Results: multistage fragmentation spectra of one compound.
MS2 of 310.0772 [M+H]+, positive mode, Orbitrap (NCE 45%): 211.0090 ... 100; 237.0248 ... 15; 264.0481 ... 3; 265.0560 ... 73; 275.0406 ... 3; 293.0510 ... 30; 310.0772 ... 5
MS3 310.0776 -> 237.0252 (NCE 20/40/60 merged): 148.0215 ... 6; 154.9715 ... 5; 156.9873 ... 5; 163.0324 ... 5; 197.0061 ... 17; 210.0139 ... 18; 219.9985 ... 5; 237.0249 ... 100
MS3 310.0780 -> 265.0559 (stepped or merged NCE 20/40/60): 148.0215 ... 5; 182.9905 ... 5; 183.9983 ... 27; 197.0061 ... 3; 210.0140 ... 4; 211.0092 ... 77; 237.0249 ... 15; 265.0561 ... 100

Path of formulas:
C14H17ClN3OS+ -(C3H7NO)-> C11H10ClN2S+
C14H17ClN3OS+ -(CH3NO)-> C13H14ClN2S+
{"formula": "C14H16ClN3OS", "smiles": "Cc1cc(Cl)cc2sc(N3CCC(C(N)=O)CC3)nc12"}
